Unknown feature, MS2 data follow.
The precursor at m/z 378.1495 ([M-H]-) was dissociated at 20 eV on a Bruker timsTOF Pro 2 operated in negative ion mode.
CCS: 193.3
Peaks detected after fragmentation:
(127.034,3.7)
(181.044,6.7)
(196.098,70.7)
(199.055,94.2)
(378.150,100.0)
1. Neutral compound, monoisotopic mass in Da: 379.1566
2. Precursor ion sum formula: C18H24N3O4S-
3. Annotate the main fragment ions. 199.055 C8H11N2O2S-; 196.098 C10H14NO3-; 181.044 C8H9N2OS-; 127.034 C5H7N2S-
4. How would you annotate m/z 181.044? C8H9N2OS-
5. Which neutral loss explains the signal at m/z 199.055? C10H13NO2
6. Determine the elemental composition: C18H25N3O4S
7. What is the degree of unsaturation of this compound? 8
8. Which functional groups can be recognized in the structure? ester; amide; piperidine; thiazole
9. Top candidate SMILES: Cc1nc(NC(=O)C(C)OC(=O)C2CCN(C(=O)C3CC3)CC2)sc1C
